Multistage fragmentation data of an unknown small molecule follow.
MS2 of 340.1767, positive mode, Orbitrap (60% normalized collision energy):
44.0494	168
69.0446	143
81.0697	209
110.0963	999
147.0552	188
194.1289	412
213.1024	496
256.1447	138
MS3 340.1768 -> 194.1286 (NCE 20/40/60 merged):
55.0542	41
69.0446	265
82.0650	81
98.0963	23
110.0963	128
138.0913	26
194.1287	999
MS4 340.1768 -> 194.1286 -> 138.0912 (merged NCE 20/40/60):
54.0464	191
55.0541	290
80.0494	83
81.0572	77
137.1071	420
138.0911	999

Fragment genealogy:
C18H22N5O2+ -(C8H6N2O)-> C10H16N3O+ -(C2H4N2)-> C8H12NO+
{"adduct": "[M+H]+", "formula": "C18H21N5O2", "smiles": "c12ccccc1ncn(CC1CCN(Cc3nc(C)no3)CC1)c2=O"}
